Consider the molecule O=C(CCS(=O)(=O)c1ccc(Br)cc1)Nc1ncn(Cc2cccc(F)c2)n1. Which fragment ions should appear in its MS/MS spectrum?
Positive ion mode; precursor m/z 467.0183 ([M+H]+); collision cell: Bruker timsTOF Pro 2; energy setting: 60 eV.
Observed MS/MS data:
**intense (above 30% of base peak)** 109.045 [C7H6F+], 202.916 [C6H4BrOS+]
**moderate (5-30%)** 83.029, 96.003, 174.922 [C5H4BrS+], 193.090
**faint (below 5%)** 154.950, 229.089
Ion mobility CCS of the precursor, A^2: 205.7
